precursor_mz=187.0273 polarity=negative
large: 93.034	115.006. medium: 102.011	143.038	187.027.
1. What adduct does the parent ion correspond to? [M-H]-
2. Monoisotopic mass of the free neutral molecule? 188.0353
3. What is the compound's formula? C7H9ClN2O2
4. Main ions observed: 143.038 C6H8ClN2-; 115.006 C4H4ClN2-
5. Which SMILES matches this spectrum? Cc1nn(C(C)C(=O)O)cc1Cl
6. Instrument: Orbitrap ID-X
7. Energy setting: NCE 30%
